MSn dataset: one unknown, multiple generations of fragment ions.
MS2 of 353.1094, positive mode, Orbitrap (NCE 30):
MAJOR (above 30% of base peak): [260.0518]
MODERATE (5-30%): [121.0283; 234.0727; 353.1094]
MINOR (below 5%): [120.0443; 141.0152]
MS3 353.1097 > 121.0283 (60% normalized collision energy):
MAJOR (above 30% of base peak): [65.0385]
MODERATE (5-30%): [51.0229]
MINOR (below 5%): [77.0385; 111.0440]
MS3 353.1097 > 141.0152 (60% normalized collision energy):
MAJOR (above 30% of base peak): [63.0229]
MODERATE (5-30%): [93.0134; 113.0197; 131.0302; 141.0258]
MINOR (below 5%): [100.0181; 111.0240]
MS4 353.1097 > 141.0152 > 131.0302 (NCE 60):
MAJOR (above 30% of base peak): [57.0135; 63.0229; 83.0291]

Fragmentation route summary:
C20H15F2N2O2+ -(C13H12N2O)-> C7H3F2O+
How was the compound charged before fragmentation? [M+H]+
So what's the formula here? C20H14F2N2O2
Q: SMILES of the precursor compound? O=C(Nc1ccccc1)c1ccc(NC(=O)c2cc(F)ccc2F)cc1
